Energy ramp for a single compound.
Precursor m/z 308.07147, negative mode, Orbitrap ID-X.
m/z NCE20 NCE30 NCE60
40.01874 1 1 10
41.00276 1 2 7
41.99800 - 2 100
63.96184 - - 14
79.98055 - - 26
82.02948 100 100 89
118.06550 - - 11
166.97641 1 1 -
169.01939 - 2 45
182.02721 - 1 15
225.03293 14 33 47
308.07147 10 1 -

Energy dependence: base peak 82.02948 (C4H4NO-) at low CE -> 41.99800 (CNO-) at high CE.
Fragmented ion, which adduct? [M-H]-. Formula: C13H15N3O4S. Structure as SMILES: Cc1cc(C(=O)NCCc2ccc(S(N)(=O)=O)cc2)no1.
